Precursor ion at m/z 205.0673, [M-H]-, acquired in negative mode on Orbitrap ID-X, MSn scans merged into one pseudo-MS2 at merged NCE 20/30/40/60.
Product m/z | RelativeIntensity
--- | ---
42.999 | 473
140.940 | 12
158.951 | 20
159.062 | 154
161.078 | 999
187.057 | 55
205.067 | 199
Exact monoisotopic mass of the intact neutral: 206.0750
Formula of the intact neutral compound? C10H11BO4
Can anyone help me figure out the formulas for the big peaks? 187.057 C10H8BO3-; 161.078 C9H10BO2-; 159.062 C9H8BO2-; 42.999 BO2-
Enter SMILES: O=C(O)CCc1cccc2c1B(O)OC2
